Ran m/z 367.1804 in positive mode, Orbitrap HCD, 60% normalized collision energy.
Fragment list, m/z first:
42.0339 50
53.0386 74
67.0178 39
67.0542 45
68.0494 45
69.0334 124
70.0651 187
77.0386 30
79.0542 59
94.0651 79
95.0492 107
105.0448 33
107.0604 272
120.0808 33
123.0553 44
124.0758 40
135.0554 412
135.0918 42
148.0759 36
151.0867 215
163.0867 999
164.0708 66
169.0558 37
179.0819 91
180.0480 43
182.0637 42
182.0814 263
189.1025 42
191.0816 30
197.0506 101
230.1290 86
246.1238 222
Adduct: [M+H]+
Formula: C17H26N4O3S
Smiles: c1(C)c(-c2nc(C3CC3)no2)c(S(=O)(=O)NCC(C)C)c(C)n1CC
Name: 4-(3-CYCLOPROPYL-1,2,4-OXADIAZOL-5-YL)-1-ETHYL-2,5-DIMETHYL-N-(2-METHYLPROPYL)-1H-PYRROLE-3-SULFONAMIDE
